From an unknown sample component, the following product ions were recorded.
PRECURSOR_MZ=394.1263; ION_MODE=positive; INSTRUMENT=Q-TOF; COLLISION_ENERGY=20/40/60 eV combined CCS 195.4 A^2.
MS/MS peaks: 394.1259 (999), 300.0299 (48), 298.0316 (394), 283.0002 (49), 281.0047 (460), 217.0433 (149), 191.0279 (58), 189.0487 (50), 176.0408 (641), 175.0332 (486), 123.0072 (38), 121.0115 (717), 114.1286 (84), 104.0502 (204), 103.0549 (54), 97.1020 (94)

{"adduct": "[M+H]+", "formula": "C18H23N3O3S2", "groups": "amide, sulfone, benzene ring", "smiles": "CC1CCCCC1NC(=O)CS(=O)(=O)Cc1nnc(-c2ccccc2)s1"}
